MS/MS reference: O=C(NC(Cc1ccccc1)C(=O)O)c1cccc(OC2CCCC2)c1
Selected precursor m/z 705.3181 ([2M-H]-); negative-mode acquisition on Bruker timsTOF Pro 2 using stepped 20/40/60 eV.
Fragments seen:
<mz>352.1551 308.1653 204.1028</mz>
<height>100 15 5</height>
<ion>"C21H22NO4-" "C20H22NO2-" "C12H14NO2-"</ion>
